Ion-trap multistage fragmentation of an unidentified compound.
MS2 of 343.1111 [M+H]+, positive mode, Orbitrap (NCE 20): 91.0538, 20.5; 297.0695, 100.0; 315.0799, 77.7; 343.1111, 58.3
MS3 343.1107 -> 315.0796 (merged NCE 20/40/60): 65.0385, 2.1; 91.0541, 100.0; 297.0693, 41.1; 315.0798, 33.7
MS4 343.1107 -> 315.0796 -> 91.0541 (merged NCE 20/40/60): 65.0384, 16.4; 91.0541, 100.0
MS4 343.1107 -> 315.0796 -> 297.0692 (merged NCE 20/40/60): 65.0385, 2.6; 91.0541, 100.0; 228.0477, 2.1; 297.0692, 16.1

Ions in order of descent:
C18H19N2O3S+ -(C2H4)-> C16H15N2O3S+ -(C9H8N2O3S)-> C7H7+
C18H19N2O3S+ -(C2H4)-> C16H15N2O3S+ -(H2O)-> C16H13N2O2S+
Question: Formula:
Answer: C18H18N2O3S
Question: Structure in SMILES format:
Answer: CCOC(=O)c1sc(C)c2c(=O)n(Cc3ccccc3)c(C)nc12
